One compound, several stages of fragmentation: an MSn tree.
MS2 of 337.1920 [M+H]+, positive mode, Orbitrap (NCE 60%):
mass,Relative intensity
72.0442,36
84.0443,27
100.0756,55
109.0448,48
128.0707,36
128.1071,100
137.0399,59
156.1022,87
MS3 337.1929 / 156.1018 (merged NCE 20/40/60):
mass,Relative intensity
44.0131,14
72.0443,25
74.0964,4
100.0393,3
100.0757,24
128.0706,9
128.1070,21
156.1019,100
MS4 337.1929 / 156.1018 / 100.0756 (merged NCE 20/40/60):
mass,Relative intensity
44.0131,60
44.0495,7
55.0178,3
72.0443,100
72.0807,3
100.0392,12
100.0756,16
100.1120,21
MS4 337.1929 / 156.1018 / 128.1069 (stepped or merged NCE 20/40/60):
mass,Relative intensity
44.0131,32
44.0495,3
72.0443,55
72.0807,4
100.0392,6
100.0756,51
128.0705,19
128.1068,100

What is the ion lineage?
C18H26FN2O3+, minus C10H12FNO gives C8H14NO2+, minus C3H4O gives C5H10NO+
C18H26FN2O3+, minus C10H12FNO gives C8H14NO2+, minus CO gives C7H14NO+
Formula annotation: C18H25FN2O3
Inferred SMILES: c1c(F)cccc1OC1CCN(C(=O)CCC(=O)N(CC)CC)C1
